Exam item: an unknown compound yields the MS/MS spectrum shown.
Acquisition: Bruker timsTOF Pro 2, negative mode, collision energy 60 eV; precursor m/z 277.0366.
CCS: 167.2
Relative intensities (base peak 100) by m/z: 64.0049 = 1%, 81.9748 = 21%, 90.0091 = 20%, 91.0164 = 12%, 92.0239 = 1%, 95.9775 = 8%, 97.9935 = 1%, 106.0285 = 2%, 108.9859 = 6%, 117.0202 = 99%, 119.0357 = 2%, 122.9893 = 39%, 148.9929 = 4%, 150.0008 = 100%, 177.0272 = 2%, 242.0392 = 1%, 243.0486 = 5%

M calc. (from [M-H]-): 277.0366 + 1.0073 = 278.0439 Da
Formula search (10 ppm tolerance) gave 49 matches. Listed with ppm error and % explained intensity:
C12H8F2N4S +0.4 ppm, 97%
C7H12ClN6O2P -3.3 ppm, 97%
C7H11FN6OS2 +6.8 ppm, 97%
Fragment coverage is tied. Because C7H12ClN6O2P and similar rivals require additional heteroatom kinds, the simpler C12H8F2N4S is chosen (+0.4 ppm; RDBE 10).
Fragment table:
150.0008 C5H2N4S-, loss of C7H5F2
148.9929 C5HN4S-, loss of C7H6F2
117.0202 C5HN4-, loss of C7H6F2S
What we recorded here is 6-{[(3,5-difluorophenyl)methyl]sulfanyl}-9H-purine, with formula C12H8F2N4S and SMILES Fc1cc(F)cc(CSc2ncnc3[nH]cnc23)c1.
